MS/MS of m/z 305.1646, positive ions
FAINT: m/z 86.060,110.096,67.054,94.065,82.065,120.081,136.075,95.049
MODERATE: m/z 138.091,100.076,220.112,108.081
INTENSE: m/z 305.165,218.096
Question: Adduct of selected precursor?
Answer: [M+H]+
Question: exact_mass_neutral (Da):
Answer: 304.1576
Question: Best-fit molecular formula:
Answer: C20H20N2O
Question: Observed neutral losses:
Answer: C4H9NO (morpholine) to 218.096
Question: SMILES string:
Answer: O1CCN(CC#CCn2c3ccccc3c3ccccc32)CC1
Question: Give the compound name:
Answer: 4-(4-carbazol-9-ylbut-2-ynyl)morpholine
Question: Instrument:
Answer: Orbitrap ID-X
Question: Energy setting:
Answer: NCE 20
